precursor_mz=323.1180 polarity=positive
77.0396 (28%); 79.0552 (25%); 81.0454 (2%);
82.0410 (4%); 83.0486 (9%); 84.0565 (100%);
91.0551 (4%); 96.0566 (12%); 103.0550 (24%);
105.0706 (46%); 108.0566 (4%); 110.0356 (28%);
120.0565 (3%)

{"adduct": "[M+H]+", "formula": "C14H18N4O3S", "fragments": "105.0706 C8H9+; 84.0565 C3H6N3+; 77.0396 C6H5+", "groups": "amide, sulfonamide, benzene ring, imidazole", "smiles": "CCc1ccccc1S(=O)(=O)NCCC(=O)Nc1ncc[nH]1", "name": "3-(2-ethylbenzenesulfonamido)-N-(1H-imidazol-2-yl)propanamide", "instrument": "Bruker timsTOF Pro 2", "collision_energy": "60 eV", "ccs": "172.6"}
